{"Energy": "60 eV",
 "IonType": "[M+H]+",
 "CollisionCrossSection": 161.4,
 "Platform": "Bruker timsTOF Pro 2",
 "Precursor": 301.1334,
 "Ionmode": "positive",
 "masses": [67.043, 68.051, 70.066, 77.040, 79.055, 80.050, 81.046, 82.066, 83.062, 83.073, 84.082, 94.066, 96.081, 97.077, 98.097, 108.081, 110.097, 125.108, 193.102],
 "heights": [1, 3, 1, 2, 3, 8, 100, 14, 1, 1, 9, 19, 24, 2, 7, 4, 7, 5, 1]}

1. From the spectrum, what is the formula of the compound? C12H20N4O3S
2. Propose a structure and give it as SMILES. CS(=O)(=O)NCC1CCCN(C(=O)Cn2cccn2)C1
